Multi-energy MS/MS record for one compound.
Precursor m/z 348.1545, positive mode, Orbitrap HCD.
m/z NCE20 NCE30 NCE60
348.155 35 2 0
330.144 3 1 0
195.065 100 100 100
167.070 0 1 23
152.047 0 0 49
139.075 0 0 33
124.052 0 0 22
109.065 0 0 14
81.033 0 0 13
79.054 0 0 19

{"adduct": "[M+H]+", "fragments": "195.065 C10H11O4+, 167.070 C9H11O3+, 139.075 C8H11O2+, 109.065 C7H9O+", "formula": "C17H21N3O5", "smiles": "c1(OC)cc(C(=O)NCc2nc(=O)c(C)c(C)[nH]2)cc(OC)c1OC"}
